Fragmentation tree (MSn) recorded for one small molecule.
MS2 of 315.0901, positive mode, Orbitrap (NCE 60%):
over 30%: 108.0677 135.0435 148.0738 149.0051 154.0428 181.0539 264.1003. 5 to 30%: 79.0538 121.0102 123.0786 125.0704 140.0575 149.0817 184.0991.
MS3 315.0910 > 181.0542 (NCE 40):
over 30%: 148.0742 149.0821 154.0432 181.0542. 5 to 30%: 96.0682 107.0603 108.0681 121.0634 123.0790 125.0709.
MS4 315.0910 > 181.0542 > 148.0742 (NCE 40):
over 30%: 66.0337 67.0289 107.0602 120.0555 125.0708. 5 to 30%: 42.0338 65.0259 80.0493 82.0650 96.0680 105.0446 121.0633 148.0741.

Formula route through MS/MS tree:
C15H15N4O2S+ -(C8H6O2)-> C7H9N4S+ -(HS)-> C7H8N4+
Question: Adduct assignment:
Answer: [M+H]+
Question: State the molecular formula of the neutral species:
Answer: C15H14N4O2S
Question: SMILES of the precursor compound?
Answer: Cc1cc(C)n2nc(SCc3ccccc3C(=O)O)nc2n1
